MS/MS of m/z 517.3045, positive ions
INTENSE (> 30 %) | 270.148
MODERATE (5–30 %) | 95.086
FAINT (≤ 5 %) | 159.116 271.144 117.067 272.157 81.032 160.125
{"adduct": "[2M+Na]+", "formula": "C15H21NO2", "smiles": "COCC(=O)NC(C)c1ccc2c(c1)CCCC2", "instrument": "Bruker timsTOF Pro 2", "collision_energy": "60 eV", "ccs": "227.3"}
